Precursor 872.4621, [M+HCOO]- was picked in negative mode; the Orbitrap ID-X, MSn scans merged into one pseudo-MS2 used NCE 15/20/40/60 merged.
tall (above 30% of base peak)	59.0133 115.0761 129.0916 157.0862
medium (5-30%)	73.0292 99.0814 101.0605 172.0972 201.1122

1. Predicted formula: C42H69NO15
2. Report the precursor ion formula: C43H70NO17-
3. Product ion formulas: 157.0862 C8H13O3-, 129.0916 C7H13O2-, 115.0761 C6H11O2-
4. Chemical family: Organooxygen compounds / Carbohydrates and carbohydrate conjugates
5. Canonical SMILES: COC1C(OC(C)=O)CC(=O)OC(C)CC=CC=CC(O)C(C)CC(CC=O)C1OC1OC(C)C(OC2CC(C)(O)C(OC(=O)CC(C)C)C(C)O2)C(N(C)C)C1O
6. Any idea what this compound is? josamycin
